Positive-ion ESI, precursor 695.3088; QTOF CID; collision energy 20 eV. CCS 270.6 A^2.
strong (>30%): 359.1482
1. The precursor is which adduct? [2M+Na]+
2. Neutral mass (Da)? 336.1586
3. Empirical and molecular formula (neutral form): C19H20N4O2
4. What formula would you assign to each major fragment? 359.1482 C19H20N4NaO2+
